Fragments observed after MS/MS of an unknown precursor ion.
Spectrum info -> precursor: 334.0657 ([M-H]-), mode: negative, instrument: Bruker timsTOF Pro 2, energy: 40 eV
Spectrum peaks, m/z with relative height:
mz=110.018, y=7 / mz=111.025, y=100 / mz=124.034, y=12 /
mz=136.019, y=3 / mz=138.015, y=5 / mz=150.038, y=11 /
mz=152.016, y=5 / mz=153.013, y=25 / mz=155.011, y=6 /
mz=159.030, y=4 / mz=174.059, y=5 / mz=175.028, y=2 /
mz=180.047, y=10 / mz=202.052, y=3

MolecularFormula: C17H15ClFNO3. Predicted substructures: amide, phenol, benzene ring, morpholine, aryl fluoride, aryl chloride. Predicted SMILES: C(=O)(c1c(O)cccc1F)N1CCOC(c2ccccc2Cl)C1. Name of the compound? 2-[2-(2-chlorophenyl)morpholine-4-carbonyl]-3-fluorophenol.
